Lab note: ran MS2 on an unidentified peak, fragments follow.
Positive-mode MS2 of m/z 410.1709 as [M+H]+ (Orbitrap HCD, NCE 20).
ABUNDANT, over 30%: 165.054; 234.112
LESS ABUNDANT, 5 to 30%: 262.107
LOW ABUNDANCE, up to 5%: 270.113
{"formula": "C22H23N3O5", "smiles": "C(=O)(c1c(OC)cccc1OC)N1CCCC1c1nc(-c2ccc(OC)cc2)no1", "name": "5-[1-(2,6-DIMETHOXYBENZOYL)PYRROLIDIN-2-YL]-3-(4-METHOXYPHENYL)-1,2,4-OXADIAZOLE"}
